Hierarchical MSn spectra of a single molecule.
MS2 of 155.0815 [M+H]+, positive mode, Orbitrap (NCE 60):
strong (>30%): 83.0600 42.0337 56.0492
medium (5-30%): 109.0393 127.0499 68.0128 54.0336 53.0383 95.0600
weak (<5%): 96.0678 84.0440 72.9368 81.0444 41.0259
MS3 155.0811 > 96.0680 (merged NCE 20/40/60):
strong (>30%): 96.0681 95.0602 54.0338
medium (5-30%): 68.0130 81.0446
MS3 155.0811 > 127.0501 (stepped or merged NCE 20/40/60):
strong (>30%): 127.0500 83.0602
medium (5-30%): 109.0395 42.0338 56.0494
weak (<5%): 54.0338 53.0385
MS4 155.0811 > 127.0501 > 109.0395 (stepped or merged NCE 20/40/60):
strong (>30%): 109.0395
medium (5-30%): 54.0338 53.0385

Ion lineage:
C7H11N2O2+ -(C2H3O2)-> C5H8N2+
C7H11N2O2+ -(C2H4)-> C5H7N2O2+ -(H2O)-> C5H5N2O+
Formula: C7H10N2O2
Name: 1-Ethyl-3-methyl-1H-pyrazole-4-carboxylic acid
Smiles: CCn1cc(C(=O)O)c(C)n1
